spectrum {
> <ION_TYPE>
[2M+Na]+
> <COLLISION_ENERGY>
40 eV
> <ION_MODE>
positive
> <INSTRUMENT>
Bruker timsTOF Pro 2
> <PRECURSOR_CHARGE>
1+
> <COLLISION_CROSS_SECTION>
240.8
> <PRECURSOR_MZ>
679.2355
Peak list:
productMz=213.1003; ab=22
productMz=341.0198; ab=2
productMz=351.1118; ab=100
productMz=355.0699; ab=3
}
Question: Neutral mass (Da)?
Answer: 328.1223
Question: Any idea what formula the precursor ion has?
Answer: C36H34F2N4NaO6+
Question: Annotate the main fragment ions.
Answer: 351.1118 C18H17FN2NaO3+; 213.1003 C11H14N2NaO+
Question: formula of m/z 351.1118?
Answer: C18H17FN2NaO3+
Question: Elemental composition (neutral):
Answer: C18H17FN2O3
Question: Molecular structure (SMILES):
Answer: O=C(c1ccc(F)cc1O)N1CC2CC(C1)c1cccc(=O)n1C2
